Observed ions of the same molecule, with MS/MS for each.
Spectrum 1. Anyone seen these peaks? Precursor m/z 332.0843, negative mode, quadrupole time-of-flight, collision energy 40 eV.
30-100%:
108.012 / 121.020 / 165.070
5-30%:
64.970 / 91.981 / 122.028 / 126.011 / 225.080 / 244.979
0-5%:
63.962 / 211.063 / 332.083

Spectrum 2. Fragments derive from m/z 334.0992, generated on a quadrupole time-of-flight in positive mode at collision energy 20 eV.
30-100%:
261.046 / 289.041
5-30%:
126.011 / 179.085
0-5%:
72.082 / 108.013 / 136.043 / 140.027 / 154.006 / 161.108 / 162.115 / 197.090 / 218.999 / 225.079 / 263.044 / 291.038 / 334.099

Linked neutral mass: 333.0916 from 332.0843 as [M-H]-, 333.0919 from 334.0992 as [M+H]+
{"formula": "C13H20ClN3O3S", "fragments": "from the [M-H]- precursor, 225.080 C11H14ClN2O-; 165.070 C5H13N2O2S-; 122.028 C3H8NO2S-; 121.020 C3H7NO2S-; 108.012 C2H6NO2S-", "smiles": "C(C)CN(CC(=O)Nc1ccc(Cl)cc1)S(=O)(=O)N(C)C"}
